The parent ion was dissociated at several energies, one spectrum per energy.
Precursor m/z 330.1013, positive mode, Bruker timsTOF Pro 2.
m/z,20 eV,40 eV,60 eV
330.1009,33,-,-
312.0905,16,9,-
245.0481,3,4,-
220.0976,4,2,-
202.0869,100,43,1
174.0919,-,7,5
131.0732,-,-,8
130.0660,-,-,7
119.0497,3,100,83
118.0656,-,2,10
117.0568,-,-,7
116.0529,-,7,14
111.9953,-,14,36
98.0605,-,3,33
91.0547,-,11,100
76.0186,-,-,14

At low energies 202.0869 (C12H12NO2+) dominates the spectrum; 91.0547 (C7H7+) does so at high energies.
Question: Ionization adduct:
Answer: [M+H]+
Question: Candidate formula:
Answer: C17H16ClN3O2
Question: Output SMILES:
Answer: O=C(Nc1ccc(Cl)cn1)c1cccc(CN2CCCC2=O)c1
Question: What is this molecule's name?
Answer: N-(5-chloropyridin-2-yl)-3-[(2-oxopyrrolidin-1-yl)methyl]benzamide
